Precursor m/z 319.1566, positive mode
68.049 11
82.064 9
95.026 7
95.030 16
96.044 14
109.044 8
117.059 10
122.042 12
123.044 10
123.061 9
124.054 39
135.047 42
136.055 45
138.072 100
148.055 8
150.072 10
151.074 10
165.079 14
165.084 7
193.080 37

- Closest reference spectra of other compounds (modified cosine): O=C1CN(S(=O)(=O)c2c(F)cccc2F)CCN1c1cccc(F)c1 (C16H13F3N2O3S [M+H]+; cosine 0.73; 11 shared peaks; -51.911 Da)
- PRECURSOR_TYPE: [M+H]+
- Neutral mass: 318.1492
- Which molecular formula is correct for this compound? C16H19FN4O2
- what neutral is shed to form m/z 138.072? C8H11N3O2
- Key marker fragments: 109.044 = fluorobenzyl
- Rings/DBs: 9
- Deduced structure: O=C(NC1C2CNCC21)N1CCN(c2cccc(F)c2)C(=O)C1
- Instrument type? Bruker timsTOF Pro 2
- Collision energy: 60 eV
- CCS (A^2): 174.6
